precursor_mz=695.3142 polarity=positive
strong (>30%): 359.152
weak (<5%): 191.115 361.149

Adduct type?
[2M+Na]+
Formula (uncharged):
C16H24N4O2S
SMILES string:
Cc1nc(CNC(=O)N2CCCN(C(=O)C3CC3)CC2)sc1C
MS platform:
Bruker timsTOF Pro 2
Which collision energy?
20/40/60 eV combined
Collision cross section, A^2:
251.1
